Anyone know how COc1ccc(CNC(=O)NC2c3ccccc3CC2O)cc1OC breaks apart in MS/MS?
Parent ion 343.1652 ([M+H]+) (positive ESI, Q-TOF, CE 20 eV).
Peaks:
strong (>30%): 151.076 133.065
medium (5-30%): 211.108 150.092
weak (<5%): 73.041
